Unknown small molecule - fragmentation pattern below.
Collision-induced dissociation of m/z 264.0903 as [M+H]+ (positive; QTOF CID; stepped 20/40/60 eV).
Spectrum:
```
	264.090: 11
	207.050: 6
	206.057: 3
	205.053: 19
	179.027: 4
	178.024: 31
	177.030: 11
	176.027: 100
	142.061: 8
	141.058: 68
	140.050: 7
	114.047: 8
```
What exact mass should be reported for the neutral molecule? 263.0825
Deduce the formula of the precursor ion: C13H15ClN3O+
Which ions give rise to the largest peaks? 205.053 C11H10ClN2+; 176.027 C10H7ClN+; 141.058 C10H7N+
What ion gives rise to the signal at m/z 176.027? C10H7ClN+
What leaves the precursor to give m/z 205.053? C2H5NO
What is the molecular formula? C13H14ClN3O
Q: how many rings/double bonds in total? 8
Groups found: amide; secondary amine; benzene ring; pyridine; aryl chloride
Enter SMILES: NC(=O)CCNCc1ccc(Cl)c2cccnc12
